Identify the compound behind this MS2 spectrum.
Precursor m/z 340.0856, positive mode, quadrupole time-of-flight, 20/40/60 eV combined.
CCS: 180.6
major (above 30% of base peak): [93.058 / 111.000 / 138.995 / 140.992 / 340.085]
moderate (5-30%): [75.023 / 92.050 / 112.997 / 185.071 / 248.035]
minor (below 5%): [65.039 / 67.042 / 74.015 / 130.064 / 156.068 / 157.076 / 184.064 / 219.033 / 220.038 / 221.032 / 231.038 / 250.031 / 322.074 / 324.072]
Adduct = [M+H]+
Formula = C18H14ClN3O2
Smiles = O=C(Nc1ncccc1OCc1ccncc1)c1ccc(Cl)cc1
